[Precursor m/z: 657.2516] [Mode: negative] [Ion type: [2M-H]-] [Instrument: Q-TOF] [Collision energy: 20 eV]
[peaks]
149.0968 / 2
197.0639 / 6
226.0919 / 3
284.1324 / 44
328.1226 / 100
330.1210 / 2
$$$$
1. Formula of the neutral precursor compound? C15H23NO5S
2. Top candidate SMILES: Cc1cc(C)c(S(=O)(=O)N(C)C(C)CO)c(C)c1CC(=O)O
